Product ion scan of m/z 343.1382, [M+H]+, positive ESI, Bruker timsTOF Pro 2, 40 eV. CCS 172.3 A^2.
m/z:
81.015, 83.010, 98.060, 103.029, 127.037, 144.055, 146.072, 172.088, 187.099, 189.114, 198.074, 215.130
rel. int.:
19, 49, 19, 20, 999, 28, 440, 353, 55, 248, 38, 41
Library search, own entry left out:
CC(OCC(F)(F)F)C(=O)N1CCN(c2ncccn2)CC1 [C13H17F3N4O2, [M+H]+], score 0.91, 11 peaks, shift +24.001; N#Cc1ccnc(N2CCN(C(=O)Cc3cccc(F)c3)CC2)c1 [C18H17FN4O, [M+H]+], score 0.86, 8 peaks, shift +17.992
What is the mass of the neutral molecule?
342.1304
Which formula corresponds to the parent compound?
C15H17F3N4O2
Structural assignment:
CC(OCC(F)(F)F)C(=O)N1CCN(c2ccc(C#N)cn2)CC1
